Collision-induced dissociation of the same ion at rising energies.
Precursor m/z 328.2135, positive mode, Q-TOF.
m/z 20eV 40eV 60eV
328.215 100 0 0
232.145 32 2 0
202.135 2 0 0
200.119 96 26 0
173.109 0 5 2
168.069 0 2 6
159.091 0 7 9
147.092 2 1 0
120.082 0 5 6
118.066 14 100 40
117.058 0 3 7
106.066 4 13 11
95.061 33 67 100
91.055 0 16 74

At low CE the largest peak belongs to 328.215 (C18H26N5O+); by high CE, 95.061 (C5H7N2+) is largest.
Adduct	[M+H]+
Fragments	232.145 C13H18N3O+; 200.119 C12H14N3+; 118.066 C8H8N+; 106.066 C7H8N+; 95.061 C5H7N2+; 91.055 C7H7+
Formula	C18H25N5O
Name	1-{4-[(3-{[(1-methyl-1H-pyrazol-5-yl)methyl]amino}phenyl)methyl]piperazin-1-yl}ethan-1-one
Smiles	c1c(CN2CCN(C(C)=O)CC2)cccc1NCc1ccnn1C
